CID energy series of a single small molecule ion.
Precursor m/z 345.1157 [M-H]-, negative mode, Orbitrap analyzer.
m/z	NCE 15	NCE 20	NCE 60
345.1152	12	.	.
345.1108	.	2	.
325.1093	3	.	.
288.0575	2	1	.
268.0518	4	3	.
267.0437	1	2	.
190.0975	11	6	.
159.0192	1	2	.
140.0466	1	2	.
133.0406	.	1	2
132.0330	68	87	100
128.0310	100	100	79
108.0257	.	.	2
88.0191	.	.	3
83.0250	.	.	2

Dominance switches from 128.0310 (C6H4F2N-) to 132.0330 (C7H4N2O-) across the collision energy range.
FORMULA	C17H16F2N4O2
SMILES	CN(C)Cc1noc2ccc(NC(=O)Nc3c(F)cccc3F)cc12
